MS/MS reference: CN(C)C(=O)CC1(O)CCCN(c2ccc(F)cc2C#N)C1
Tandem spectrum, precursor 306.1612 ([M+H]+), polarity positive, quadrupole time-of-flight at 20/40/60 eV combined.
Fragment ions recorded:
{"ms2": [[72.045, 6], [122.040, 2], [140.108, 7], [147.036, 9], [149.051, 8], [173.055, 4], [186.064, 3], [187.068, 4], [198.072, 5], [199.068, 15], [200.075, 25], [213.083, 3], [215.099, 100], [243.094, 3], [288.151, 51], [306.162, 7]]}
CCS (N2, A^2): 165.2
